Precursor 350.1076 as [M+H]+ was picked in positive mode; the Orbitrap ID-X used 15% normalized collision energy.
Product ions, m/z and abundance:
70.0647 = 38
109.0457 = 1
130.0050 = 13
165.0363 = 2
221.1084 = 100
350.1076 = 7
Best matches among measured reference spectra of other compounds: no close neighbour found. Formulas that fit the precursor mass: C14H20FNO6S (+2.3 ppm), C13H10F3N9 (-2.3 ppm), C17H17ClFN3O2 (+2.8 ppm), C16H17FN3O3P (+3.3 ppm), C14H23NO5S2 (-4.1 ppm); 40 CHNOPSFCl formulas within 5 ppm. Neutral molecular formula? C17H17ClFN3O2. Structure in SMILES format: O=C(NCc1ccc(F)cc1)N1CCC(Oc2ccncc2Cl)C1.
